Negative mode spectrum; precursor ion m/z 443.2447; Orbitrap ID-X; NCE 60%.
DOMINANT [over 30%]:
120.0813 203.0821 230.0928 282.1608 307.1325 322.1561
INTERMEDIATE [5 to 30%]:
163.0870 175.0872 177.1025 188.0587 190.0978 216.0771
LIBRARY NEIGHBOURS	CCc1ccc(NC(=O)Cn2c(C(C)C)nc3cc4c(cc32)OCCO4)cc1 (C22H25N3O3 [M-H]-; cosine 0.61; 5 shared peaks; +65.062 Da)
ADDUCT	[M-H]-
CANDIDATE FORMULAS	C27H32N4O2 (-1.2 ppm), C21H37ClF4N2O (-2.4 ppm), C20H38F2O8 (-3.4 ppm), C21H37ClN4O4 (+3.7 ppm), C25H31F3N4 (+4.3 ppm); 53 CHNOPSFCl formulas within 5 ppm
FORMULA	C27H32N4O2
PRECURSOR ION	C27H31N4O2-
FRAGMENTS	322.1561 C19H20N3O2-, 307.1325 C18H17N3O2-, 230.0928 C12H12N3O2-, 203.0821 C11H11N2O2-, 120.0813 C8H10N-
RDBE	14
SMILES	Cc1ccc(NC(=O)Cn2c(C(C)C)nc3c(c2=O)CN(Cc2ccccc2)CC3)cc1C
